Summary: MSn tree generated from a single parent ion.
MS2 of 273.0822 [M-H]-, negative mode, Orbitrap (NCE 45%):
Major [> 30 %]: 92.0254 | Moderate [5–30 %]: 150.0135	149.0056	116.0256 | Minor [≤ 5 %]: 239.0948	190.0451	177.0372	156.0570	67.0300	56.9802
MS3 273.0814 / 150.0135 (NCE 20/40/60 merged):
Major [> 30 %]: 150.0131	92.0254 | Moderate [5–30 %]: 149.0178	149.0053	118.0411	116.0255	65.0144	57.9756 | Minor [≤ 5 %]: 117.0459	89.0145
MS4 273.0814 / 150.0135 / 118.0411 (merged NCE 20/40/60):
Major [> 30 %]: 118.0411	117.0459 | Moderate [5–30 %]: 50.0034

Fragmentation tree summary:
C13H13N4OS-, minus C7H9NO gives C6H4N3S-, minus S gives C6H4N3-
formula	C13H14N4OS
smiles	c1sc(-c2cnc[nH]2)nc1C(=O)N(CC=C)C1CC1
